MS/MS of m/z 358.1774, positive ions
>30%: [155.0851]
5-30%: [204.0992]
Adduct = [M+H]+
Candidate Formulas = C22H22F3N (-0.9 ppm), C11H28ClN7O2S (-3.5 ppm), C19H23F4NO (-4.1 ppm); 26 CHNOPSFCl formulas within 5 ppm
Formula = C22H22F3N
Fragments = 204.0992 C10H13F3N+, 155.0851 C12H11+
Class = Naphthalenes
Name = Cinacalcet
Smiles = CC(NCCCc1cccc(C(F)(F)F)c1)c1cccc2ccccc12
Instrument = Orbitrap ID-X
Collision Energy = NCE 15
